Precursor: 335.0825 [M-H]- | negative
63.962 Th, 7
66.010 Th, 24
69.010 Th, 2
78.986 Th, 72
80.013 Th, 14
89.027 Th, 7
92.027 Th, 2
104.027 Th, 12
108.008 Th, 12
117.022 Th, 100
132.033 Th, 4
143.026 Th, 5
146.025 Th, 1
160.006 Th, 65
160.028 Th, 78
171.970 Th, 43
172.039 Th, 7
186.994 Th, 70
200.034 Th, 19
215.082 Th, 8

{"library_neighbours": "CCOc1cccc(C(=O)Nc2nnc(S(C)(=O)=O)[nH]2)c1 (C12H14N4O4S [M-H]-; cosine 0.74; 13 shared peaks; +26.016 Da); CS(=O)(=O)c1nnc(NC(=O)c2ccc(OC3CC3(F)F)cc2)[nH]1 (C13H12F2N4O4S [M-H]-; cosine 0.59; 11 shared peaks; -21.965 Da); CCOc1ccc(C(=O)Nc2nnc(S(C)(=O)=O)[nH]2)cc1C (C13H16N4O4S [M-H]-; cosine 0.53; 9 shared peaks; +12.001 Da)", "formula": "C14H16N4O4S", "precursor_ion": "C14H15N4O4S-", "smiles": "CS(=O)(=O)c1nnc(NC(=O)c2ccc(OCC3CC3)cc2)[nH]1", "name": "4-(cyclopropylmethoxy)-N-(5-methanesulfonyl-4H-1,2,4-triazol-3-yl)benzamide", "instrument": "Bruker timsTOF Pro 2", "collision_energy": "60 eV", "ccs": "187.9"}
